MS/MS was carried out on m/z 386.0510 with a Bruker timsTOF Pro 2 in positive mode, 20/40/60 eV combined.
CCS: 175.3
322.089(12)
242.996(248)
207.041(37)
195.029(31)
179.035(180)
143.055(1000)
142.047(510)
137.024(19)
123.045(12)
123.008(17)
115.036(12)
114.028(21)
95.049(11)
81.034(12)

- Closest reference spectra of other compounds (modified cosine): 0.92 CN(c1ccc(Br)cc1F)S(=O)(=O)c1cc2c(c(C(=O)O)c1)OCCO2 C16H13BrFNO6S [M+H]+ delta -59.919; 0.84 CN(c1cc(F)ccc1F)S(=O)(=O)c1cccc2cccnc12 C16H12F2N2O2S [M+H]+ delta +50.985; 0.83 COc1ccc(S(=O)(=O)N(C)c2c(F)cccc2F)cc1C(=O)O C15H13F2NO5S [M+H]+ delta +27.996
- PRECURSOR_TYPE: [M+H]+
- Possible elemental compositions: C16H13F2NO6S (+1.5 ppm), C9H17Cl2N9S2 (+3.1 ppm), C14H16ClF3NO4P (-5.3 ppm), C15H15NO9S (-7.9 ppm); 180 CHNOPSFCl formulas within 10 ppm
- Formula: C16H13F2NO6S
- Deduce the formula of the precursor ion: C16H14F2NO6S+
- SMILES: CN(c1ccc(F)c(F)c1)S(=O)(=O)c1cc2c(c(C(=O)O)c1)OCCO2
